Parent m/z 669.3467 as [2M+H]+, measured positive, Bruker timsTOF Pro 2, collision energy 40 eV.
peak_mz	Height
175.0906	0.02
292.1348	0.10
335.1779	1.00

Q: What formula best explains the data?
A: C18H23FN2O3
Q: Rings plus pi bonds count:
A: 8
Q: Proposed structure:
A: C1C(=O)N(C)CC1C(=O)NCC1(c2cccc(F)c2)CCOCC1
